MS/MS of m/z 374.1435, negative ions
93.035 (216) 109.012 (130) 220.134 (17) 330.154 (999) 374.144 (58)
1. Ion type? [M-H]-
2. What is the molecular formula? C20H25NO4S
3. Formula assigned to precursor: C20H24NO4S-
4. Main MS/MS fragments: 330.154 C19H24NO2S-, 109.012 C6H5S-, 93.035 C6H5O-
5. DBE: 9
6. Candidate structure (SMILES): Cc1sc(C(=O)O)cc1CN1CC(COc2ccccc2)OC(C)(C)C1
7. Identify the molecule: 4-{[2,2-dimethyl-6-(phenoxymethyl)morpholin-4-yl]methyl}-5-methylthiophene-2-carboxylic acid
8. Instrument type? Bruker timsTOF Pro 2
9. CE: 20 eV
10. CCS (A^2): 197.5
